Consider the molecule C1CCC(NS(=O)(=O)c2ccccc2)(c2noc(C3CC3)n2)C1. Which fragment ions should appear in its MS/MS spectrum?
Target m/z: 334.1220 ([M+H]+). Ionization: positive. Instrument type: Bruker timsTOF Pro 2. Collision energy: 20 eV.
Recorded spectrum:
109.077 13
141.001 4
158.028 2
177.103 100
224.075 40
